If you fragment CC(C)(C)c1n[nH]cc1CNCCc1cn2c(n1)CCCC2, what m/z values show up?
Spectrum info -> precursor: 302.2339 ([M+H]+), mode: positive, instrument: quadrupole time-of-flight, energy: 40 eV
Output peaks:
strong (>30%): 166.1346 [C9H16N3+] 149.1080 [C9H13N2+] 137.1080 [C8H13N2+] 122.0844 [C7H10N2+]
medium (5-30%): 95.0606 [C5H7N2+]
weak (<5%): 109.0760 [C6H9N2+] 107.0607 [C6H7N2+] 83.0606 [C4H7N2+]
